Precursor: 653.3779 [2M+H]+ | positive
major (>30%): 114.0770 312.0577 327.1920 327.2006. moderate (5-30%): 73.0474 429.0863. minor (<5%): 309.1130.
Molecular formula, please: C17H22N6O
Major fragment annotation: 327.1920 C17H23N6O+, 114.0770 C3H8N5+
Candidate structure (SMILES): Cn1nnc(CNC(=O)NC2C3CCC2Cc2ccccc2C3)n1
Best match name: 3-[(2-methyl-2H-1,2,3,4-tetrazol-5-yl)methyl]-1-{tricyclo[8.2.1.0,3,8]trideca-3,5,7-trien-13-yl}urea
MS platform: Bruker timsTOF Pro 2
Collision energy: stepped 20/40/60 eV
Collision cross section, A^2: 236.7
